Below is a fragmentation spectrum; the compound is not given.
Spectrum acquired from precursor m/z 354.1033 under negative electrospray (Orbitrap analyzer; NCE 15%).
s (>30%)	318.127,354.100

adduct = [M+Cl]-
precursor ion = C18H22Cl2NO2-
fragments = 318.127 C18H21ClNO2-
neutral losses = ClH (hydrogen chloride) to 318.127
formula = C18H22ClNO2
smiles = Cc1ccc(NC(=O)C23CCC(C)(C(=O)C2)C3(C)C)cc1Cl
